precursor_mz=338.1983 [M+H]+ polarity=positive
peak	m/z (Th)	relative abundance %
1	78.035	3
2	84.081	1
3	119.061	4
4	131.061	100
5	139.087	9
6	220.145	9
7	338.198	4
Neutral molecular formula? C19H23N5O. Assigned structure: c1ccn2c(CN3CCCCC3c3nnc(C4CCC4)o3)cnc2c1. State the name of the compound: 2-(5-cyclobutyl-1,3,4-oxadiazol-2-yl)-1-({imidazo[1,2-a]pyridin-3-yl}methyl)piperidine. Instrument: Bruker timsTOF Pro 2. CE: stepped 20/40/60 eV. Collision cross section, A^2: 186.3.
